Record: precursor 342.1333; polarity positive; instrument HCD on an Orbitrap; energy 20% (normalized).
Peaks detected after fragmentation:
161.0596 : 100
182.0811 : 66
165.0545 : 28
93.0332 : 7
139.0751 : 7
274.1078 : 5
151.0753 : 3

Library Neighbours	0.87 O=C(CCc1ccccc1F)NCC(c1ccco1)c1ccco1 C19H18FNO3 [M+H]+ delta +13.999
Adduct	[M+H]+
Neutral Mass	341.1263
Formula	C19H19NO5
Smiles	COc1cc(OC)cc(C(=O)NCC(c2ccco2)c2ccco2)c1
Name	N-[2,2-bis(furan-2-yl)ethyl]-3,5-dimethoxybenzamide
